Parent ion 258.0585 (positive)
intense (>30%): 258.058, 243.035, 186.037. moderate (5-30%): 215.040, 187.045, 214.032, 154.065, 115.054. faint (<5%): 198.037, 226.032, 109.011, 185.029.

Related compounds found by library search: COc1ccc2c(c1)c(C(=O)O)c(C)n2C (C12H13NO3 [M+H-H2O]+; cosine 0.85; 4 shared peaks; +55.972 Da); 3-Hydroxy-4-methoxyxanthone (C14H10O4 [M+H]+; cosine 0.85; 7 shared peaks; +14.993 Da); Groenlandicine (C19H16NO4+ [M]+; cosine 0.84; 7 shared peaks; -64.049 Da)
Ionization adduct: [M+H]+
Q: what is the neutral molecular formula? C14H11NO2S
Main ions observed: 243.035 C13H9NO2S+, 226.032 C13H8NOS+, 215.040 C12H9NOS+, 214.032 C12H8NOS+, 198.037 C12H8NS+
State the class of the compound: Methoxyphenols
SMILES: COc1cc(-c2nc3ccccc3s2)ccc1O
Instrument: Orbitrap ID-X, MSn scans merged into one pseudo-MS2
CE: merged NCE 20/40/45/60
